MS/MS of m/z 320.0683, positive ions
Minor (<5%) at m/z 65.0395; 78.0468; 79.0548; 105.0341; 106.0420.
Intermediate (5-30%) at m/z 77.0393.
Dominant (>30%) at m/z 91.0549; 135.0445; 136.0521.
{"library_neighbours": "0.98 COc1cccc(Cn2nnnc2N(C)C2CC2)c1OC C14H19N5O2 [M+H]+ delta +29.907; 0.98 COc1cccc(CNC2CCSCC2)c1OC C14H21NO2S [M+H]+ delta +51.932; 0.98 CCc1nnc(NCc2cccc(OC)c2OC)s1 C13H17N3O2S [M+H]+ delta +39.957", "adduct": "[M+H]+", "formula": "C12H12F3N3O2S", "smiles": "COc1cccc(CNc2nnc(C(F)(F)F)s2)c1OC", "instrument": "Bruker timsTOF Pro 2", "collision_energy": "60 eV", "ccs": "165.9"}
